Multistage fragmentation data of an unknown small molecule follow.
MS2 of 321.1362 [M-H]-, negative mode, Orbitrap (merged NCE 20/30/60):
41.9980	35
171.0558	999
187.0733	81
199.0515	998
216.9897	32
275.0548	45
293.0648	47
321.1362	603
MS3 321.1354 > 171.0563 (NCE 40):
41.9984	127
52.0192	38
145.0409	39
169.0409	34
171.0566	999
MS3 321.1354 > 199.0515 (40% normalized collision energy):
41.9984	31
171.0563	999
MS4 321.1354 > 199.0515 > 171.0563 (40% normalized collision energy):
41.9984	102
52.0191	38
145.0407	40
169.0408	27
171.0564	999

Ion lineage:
C18H17N4O2- -(C8H10N2O)-> C10H7N2O-
C18H17N4O2- -(C7H10N2)-> C11H7N2O2- -(CO)-> C10H7N2O-
Formula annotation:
C18H18N4O2
What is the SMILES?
O=C(CCc1nc2ccccc2c(=O)[nH]1)N(C)Cc1ccccn1
